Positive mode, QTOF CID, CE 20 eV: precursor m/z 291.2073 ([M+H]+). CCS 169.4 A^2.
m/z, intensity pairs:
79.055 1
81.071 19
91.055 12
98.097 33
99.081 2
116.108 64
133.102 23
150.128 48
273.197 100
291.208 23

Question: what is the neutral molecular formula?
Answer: C17H26N2O2
Question: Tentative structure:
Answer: CCC(CNC(=O)NCC1CCC(O)C1)c1ccccc1
